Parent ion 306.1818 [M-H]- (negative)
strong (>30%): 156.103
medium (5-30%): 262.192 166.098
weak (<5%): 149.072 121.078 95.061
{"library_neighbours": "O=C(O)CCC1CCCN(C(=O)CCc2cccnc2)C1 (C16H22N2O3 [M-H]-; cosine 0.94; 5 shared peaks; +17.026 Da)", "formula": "C16H25N3O3", "fragments": "262.192 C15H24N3O-; 166.098 C8H12N3O-; 156.103 C8H14NO2-", "neutral_losses": "CO2 (carbon dioxide) to 262.192", "groups": "carboxylic acid; amide; pyrazole", "smiles": "Cc1nn(C)cc1CCC(=O)NC1(C(=O)O)CCC(C)CC1", "instrument": "Bruker timsTOF Pro 2", "collision_energy": "40 eV", "ccs": "177.5"}
